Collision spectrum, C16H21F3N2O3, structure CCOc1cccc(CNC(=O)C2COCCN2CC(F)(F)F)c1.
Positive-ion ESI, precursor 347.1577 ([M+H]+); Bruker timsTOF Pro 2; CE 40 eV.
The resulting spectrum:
> [107.050]=3
> [112.038]=6 C3H5F3N+
> [135.081]=7
> [138.054]=6 C5H7F3N+
> [140.069]=14 C5H9F3N+
> [150.053]=2 C6H7F3N+
> [168.064]=100 C6H9F3NO+
CCS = 180.0
